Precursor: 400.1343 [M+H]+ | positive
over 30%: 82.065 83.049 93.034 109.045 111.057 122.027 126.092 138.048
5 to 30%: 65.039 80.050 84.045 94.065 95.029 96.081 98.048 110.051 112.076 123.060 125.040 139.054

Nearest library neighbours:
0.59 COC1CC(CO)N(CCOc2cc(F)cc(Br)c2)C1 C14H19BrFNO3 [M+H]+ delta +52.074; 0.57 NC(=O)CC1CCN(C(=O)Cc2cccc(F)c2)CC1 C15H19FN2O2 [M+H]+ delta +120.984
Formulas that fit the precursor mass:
C17H22FN3O5S (+1.5 ppm), C10H25ClF3N7S2 (+4.2 ppm), C14H20F3N3O7 (+4.2 ppm), C14H24ClF2N5O2S (-9.3 ppm); 148 CHNOPSFCl formulas within 10 ppm
Write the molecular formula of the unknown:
C17H22FN3O5S
Substructures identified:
sulfonamide; benzene ring; aryl fluoride
What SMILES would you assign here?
N(CCOc1ccc(F)cc1)(CC1CCC(c2nc(C)no2)O1)S(C)(=O)=O
Instrument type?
Bruker timsTOF Pro 2
CE:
60 eV
Collision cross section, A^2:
183.5
